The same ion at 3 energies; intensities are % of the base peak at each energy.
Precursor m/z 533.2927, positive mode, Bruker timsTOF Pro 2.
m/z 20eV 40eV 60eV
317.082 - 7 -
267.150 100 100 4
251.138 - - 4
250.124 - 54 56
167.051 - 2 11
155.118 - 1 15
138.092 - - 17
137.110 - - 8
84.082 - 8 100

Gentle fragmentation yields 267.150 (C14H20FN2O2+) as the main ion, while stronger fragmentation makes 84.082 (C5H10N+) the main ion.
{"adduct": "[2M+H]+", "fragments": "267.150 C14H20FN2O2+; 155.118 C8H15N2O+; 84.082 C5H10N+", "formula": "C14H19FN2O2", "smiles": "C1(N)CCCN(C(=O)CCOc2ccccc2F)C1"}
